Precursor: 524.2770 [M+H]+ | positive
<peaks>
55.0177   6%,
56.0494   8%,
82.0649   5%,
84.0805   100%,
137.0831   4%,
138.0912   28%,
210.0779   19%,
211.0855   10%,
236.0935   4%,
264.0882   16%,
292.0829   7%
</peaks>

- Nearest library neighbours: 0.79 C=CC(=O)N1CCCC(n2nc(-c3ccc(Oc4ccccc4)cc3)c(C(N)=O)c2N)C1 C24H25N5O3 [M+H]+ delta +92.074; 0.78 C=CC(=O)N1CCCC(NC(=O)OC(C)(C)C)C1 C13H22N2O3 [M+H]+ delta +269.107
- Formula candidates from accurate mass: C30H33N7O2 (+0.3 ppm), C29H43ClFNO2S (+1.9 ppm), C24H43F2N3O3S2 (-3.2 ppm); 112 CHNOPSFCl formulas within 5 ppm
- Molecular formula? C30H33N7O2
- Determine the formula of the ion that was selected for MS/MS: C30H34N7O2+
- Assign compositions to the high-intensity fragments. 264.0882 C14H10N5O+, 210.0779 C11H8N5+, 138.0912 C8H12NO+, 84.0805 C5H10N+, 56.0494 C3H6N+
- Degree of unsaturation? 18
- Record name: Discontinued See A191400
- Any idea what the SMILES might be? C=CC(=O)N1CCCC(n2nc(-c3cccc(C(=O)Nc4ccc(C(C)C)c(C)c4)c3)c3c(N)ncnc32)C1
- Instrument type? Orbitrap ID-X
- Collision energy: NCE 60%
